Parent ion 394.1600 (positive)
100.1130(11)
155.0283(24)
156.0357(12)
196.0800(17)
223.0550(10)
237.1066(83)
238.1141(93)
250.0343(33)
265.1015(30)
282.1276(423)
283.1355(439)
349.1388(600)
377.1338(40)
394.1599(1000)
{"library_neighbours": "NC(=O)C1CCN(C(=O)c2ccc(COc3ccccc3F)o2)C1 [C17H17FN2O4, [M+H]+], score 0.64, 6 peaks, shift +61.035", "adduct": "[M+H]+", "formula": "C19H24FN3O3S", "precursor_ion": "C19H25FN3O3S+", "fragments": "377.1338 C19H22FN2O3S+; 349.1388 C18H22FN2O2S+; 282.1276 C13H20N3O2S+; 250.0343 C12H9FNO2S+", "neutral_losses": "H3N (ammonia) to 377.1338, CH3NO (formamide (or NH3 + CO)) to 349.1388", "smiles": "O=C(N)C(CC)(NC(=O)c1sc(COc2ccc(F)cc2)nc1C)C(C)C", "instrument": "Bruker timsTOF Pro 2", "collision_energy": "20 eV", "ccs": "200.8"}
